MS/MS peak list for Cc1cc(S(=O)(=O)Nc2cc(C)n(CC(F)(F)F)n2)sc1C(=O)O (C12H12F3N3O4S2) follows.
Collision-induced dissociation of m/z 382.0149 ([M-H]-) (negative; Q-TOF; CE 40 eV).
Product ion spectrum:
STRONG, 30-100%: 97.0111 / 160.9740 [C5H5O2S2-] / 318.0188 [C11H10F2N3O2S2-]. MEDIUM, 5-30%: 175.9842 [C5H6NO2S2-] / 178.0599 [C6H7F3N3-] / 298.0124 [C11H9FN3O2S2-]. WEAK, 0-5%: 70.9956 / 106.0401 [C5H4N3-] / 110.0408 / 158.0533 [C6H6F2N3-] / 159.9658 / 176.0283 / 187.0341 / 200.9800 / 204.0595 / 214.0444.
CCS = 190.0
